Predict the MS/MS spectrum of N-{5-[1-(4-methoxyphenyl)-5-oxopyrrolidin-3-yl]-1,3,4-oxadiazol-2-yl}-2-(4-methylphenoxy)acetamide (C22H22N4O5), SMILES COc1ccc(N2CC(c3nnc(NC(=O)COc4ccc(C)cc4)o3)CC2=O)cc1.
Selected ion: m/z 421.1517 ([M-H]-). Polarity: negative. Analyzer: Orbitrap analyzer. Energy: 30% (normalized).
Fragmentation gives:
97.027:11[C3H3N3O-] 131.061:4 189.066:100 204.077:9[C10H10N3O2-] 258.087:11[C13H12N3O3-] 273.098:4[C13H13N4O3-] 314.101:22 421.151:11[C22H21N4O5-]
